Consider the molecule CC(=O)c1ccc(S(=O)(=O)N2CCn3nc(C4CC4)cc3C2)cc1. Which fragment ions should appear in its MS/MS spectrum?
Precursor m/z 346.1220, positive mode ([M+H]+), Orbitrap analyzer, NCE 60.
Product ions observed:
MZ	relative abundance
81.0443	0.11
91.0539	0.30
107.0600	0.21
108.0679	0.26
121.0758	0.43
134.0836	1.00
135.0791	0.11
135.0915	0.80
136.0993	0.26
147.0551	0.16
148.0867	0.10
162.1025	0.60
